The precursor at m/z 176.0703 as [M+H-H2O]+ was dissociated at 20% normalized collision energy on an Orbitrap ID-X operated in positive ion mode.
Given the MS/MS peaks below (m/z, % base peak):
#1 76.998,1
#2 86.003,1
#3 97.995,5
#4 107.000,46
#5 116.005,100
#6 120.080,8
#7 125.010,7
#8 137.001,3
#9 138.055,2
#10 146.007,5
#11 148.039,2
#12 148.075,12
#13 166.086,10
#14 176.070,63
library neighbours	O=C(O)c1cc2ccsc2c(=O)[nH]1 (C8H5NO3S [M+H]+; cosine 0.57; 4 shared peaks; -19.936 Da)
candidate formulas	C8H13F2NS (-0.5 ppm), C10H11NO3 (-1.6 ppm), C5H12ClN5O (+2.9 ppm)
formula	C10H11NO3
fragments	148.075 C9H10NO+; 120.080 C8H10N+
smiles	CN1CCOc2c(C(=O)O)cccc21
